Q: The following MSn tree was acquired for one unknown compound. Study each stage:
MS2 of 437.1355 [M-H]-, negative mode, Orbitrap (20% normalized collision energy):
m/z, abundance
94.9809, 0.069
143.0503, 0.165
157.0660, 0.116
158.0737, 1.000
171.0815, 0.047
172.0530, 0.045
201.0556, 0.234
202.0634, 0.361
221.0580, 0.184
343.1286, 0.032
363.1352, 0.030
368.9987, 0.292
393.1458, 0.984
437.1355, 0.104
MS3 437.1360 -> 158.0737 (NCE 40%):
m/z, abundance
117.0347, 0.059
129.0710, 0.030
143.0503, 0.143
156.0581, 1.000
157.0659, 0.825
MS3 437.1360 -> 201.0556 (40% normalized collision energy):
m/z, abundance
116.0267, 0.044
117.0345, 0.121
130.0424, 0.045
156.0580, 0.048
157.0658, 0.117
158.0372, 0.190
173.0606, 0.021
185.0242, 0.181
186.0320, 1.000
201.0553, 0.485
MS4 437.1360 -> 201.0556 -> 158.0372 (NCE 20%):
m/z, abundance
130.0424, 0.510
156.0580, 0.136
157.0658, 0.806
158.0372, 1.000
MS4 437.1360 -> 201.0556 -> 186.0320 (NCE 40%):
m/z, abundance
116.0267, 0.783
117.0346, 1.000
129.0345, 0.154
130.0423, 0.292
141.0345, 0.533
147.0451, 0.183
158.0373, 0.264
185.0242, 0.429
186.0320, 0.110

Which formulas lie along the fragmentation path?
C26H20F3O3- -(C15H10F3O2)-> C11H10O-
C26H20F3O3- -(C14H11F3)-> C12H9O3- -(C2H3O)-> C10H6O2-
C26H20F3O3- -(C14H11F3)-> C12H9O3- -(CH3)-> C11H6O3-
FORMULA	C26H21F3O3
CLASS	Biphenyls and derivatives
SMILES	CC#CC(CC(=O)O)c1ccc(OCc2cccc(-c3ccc(C(F)(F)F)cc3)c2)cc1
